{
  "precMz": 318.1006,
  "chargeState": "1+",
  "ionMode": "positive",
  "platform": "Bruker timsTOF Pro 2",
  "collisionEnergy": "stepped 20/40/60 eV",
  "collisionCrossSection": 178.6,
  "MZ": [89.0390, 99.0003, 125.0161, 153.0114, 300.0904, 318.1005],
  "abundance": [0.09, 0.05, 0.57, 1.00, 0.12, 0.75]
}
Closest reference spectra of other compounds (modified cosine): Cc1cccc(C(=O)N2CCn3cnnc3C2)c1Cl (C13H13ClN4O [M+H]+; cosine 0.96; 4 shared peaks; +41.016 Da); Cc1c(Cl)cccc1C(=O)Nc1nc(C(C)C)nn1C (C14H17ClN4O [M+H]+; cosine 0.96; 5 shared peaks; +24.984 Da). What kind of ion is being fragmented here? [M+H]+. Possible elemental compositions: C16H16ClN3O2 (+0.7 ppm), C10H17F2NO8 (+3.5 ppm), C9H18F2N3O5P (-6.0 ppm), C19H12FN3O (-9.8 ppm); 56 CHNOPSFCl formulas within 10 ppm. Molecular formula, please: C16H16ClN3O2. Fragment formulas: 300.0904 C16H15ClN3O+; 153.0114 C8H6ClO+; 125.0161 C7H6Cl+; 89.0390 C7H5+. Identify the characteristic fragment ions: 125.0161 = chlorobenzyl. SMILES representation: Cc1ccc(C(=O)NCc2cc(=O)[nH]c(C3CC3)n2)cc1Cl.
